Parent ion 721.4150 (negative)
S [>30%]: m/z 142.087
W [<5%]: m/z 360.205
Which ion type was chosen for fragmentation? [2M-H]-
Calc. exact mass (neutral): 361.2114
Formula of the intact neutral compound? C18H27N5O3
Annotated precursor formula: C36H53N10O6-
Which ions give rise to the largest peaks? 142.087 C7H12NO2-
Unsaturation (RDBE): 8
Anyone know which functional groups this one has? carboxylic acid, urea, piperidine, pyrrolidine, pyrimidine
Any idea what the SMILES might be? Cc1cc(CNC(=O)N2CCCC(C)(C(=O)O)C2)nc(N2CCCC2)n1
Instrument: Bruker timsTOF Pro 2
CE: 60 eV
Collision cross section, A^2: 264.0
